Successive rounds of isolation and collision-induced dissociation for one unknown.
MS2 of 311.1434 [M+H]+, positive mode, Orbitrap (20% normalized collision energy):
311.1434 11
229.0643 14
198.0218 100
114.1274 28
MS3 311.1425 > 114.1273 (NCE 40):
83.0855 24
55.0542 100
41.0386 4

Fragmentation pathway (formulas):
C15H23N2O3S+ -(C8H7NO3S)-> C7H16N+
Question: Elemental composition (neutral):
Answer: C15H22N2O3S
Question: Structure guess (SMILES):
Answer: CC(C(=O)N(C)C1CCCCC1)S(=O)(=O)c1ccccn1
